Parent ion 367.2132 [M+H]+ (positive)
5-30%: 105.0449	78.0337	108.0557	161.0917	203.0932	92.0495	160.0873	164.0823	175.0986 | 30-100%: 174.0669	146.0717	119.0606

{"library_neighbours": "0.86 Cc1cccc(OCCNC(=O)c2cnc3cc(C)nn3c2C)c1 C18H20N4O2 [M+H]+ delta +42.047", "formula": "C21H26N4O2", "groups": "amide, benzene ring, pyrazole, pyrimidine", "smiles": "Cc1cc2ncc(C(=O)NCCOc3ccc(C(C)(C)C)cc3)c(C)n2n1", "instrument": "Bruker timsTOF Pro 2", "collision_energy": "60 eV", "ccs": "189.2"}
